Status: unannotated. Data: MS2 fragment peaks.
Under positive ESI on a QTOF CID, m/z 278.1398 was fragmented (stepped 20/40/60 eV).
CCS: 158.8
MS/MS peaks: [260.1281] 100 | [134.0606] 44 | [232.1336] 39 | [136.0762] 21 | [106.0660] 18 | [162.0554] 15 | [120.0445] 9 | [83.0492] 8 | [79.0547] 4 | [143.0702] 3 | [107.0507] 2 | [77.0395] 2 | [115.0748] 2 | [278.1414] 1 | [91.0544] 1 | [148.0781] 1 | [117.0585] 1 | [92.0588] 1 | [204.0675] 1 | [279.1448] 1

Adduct [M+H]+ -> M = 278.1398 - 1.0073 = 277.1325 Da
Formula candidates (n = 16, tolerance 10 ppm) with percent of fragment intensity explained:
C8H19N7O2S +1.6 ppm, 80%
C15H19NO4 +4.0 ppm, 98%
C9H20N5O3P +7.7 ppm, 74%
C8H16FN7O3 +9.6 ppm, 80%
Fragment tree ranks C15H19NO4 first (+4.0 ppm, RDBE 7).
Given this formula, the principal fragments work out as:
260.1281 C15H18NO3+, loss of water (H2O)
232.1336 C14H18NO2+, loss of formic acid (or H2O + CO) (CH2O2)
136.0762 C8H10NO+, loss of C7H10O3
134.0606 C8H8NO+, loss of C7H12O3
106.0660 C7H8N+, loss of C8H12O4
Fragmentation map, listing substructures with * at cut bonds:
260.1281 *C(=O)CC(C)(C)CC(=O)N1CCOc2ccccc21
232.1336 *CC(C)(C)CC(=O)N1CCOc2ccccc21
136.0762 *N1CCOc2ccccc21
134.0606 *N1CCOc2ccccc21
With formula C15H19NO4, the structure that explains the spectrum is CC(C)(CC(=O)O)CC(=O)N1CCOc2ccccc21.
